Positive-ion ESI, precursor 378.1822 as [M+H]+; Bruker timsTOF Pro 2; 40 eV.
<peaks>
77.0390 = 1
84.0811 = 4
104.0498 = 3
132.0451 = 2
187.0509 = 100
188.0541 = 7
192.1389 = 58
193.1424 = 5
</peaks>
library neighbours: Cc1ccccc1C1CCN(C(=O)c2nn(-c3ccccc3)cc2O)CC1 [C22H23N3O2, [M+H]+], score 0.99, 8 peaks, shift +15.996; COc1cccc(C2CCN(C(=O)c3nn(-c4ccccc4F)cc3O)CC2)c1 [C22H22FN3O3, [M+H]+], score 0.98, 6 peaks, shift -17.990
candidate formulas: C15H23N9OS (+0.8 ppm), C22H23N3O3 (+2.6 ppm), C14H24F5N3O3 (+3.0 ppm), C12H24ClF4N7 (+8.3 ppm), C18H19N9O (+9.7 ppm); 70 CHNOPSFCl formulas within 10 ppm
formula: C22H23N3O3
diagnostic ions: 84.0811 = tetrahydropyridinium (piperidine type)
rdbe: 13
smiles: C1CN(C(=O)c2nn(-c3ccccc3)cc2O)CCC1c1cccc(OC)c1
